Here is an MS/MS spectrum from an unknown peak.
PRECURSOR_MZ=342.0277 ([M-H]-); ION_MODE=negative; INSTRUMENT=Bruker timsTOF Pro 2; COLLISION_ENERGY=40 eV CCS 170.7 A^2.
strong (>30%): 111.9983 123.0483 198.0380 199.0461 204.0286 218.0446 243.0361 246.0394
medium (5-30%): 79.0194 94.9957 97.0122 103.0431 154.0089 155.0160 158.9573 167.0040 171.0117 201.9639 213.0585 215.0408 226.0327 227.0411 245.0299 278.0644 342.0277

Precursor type [M-H]-; M(neutral) = 342.0277 + 1.0073 = 343.0350 Da.
Filtering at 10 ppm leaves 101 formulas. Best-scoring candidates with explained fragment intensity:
C14H14FNO4S2 +0.4 ppm, 100%
C13H12F2N3O2PS -1.8 ppm, 100%
C9H15ClFN5O2S2 +2.9 ppm, 100%
Rather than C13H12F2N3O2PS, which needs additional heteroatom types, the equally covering C14H14FNO4S2 is selected (+0.4 ppm, RDBE 8).
Working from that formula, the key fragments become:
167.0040 C7H5NO2S-, loss of C7H8FO2S
111.9983 C5H4OS-, loss of C9H9FNO3S
103.0431 C7H5N-, loss of C7H8FO4S2
97.0122 C5H5S-, loss of C9H8FNO4S
94.9957 C5H3S-, loss of C9H10FNO4S
Observed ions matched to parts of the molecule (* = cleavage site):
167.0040 *c1cc(C)ccc1NS(*)(=O)=O
103.0431 *Nc1ccc(C)cc1*
97.0122 *c1scc(C)c1*
94.9957 *c1scc(C)c1*
Candidate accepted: COC(=O)c1scc(C)c1S(=O)(=O)Nc1ccc(C)cc1F, C14H14FNO4S2.
